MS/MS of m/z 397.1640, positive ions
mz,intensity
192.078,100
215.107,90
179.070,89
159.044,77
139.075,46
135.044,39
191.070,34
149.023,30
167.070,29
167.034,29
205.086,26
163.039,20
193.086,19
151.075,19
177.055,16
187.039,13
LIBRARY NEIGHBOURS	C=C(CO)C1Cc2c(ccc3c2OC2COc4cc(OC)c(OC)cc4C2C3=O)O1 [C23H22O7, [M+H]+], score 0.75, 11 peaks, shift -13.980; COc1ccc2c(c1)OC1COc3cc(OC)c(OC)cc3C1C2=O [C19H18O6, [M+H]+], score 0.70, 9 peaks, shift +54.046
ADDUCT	[M+H]+
CANDIDATE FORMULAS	C18H31Cl2FN2S (-0.5 ppm), C23H24O6 (-1.4 ppm), C18H24F4O5 (+1.9 ppm); 63 CHNOPSFCl formulas within 5 ppm
FORMULA	C23H24O6
PRECURSOR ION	C23H25O6+
SMILES	COc1cc2c(cc1OC)C1C(=O)c3ccc4c(c3OC1CO2)CC(C(C)C)O4
NAME	Dihydrorotenone
REPORTED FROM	Tephrosia candida
INSTRUMENT	Orbitrap ID-X
COLLISION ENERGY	NCE 45
